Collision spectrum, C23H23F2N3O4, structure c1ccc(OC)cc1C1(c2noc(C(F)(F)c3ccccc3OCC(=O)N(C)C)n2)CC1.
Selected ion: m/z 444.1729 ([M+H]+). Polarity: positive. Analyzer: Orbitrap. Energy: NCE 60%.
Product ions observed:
strong (>30%): 58.0650 72.0442 166.0663
medium (5-30%): 44.0494 86.0598 91.0540 148.0755 150.0713
